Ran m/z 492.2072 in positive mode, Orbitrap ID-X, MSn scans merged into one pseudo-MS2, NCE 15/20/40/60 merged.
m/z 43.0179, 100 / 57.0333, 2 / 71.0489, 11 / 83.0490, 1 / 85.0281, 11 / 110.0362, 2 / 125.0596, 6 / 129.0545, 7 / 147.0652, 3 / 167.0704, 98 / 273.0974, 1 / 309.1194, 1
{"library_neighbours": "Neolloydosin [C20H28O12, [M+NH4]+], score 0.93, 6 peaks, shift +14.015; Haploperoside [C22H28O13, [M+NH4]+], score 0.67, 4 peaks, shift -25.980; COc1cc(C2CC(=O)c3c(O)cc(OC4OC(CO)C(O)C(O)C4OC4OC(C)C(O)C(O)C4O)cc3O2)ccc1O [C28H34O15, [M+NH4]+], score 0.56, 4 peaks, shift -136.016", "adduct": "[M+NH4]+", "candidate_formulas": "C21H30O12 (-0.7 ppm), C18H30F4N4O2S2 (-2.7 ppm), C17H33Cl2FN6O2S (-2.8 ppm), C19H20F6N8 (+3.9 ppm), C16H32FN4O7PS (+4.3 ppm); 152 CHNOPSFCl formulas within 5 ppm", "formula": "C21H30O12", "fragments": "167.0704 C9H11O3+, 71.0489 C4H7O+, 43.0179 C2H3O+", "class": "Carbohydrates and carbohydrate conjugates", "smiles": "COc1cc(C(C)=O)ccc1OC1OC(COC2OC(C)C(O)C(O)C2O)C(O)C(O)C1O"}
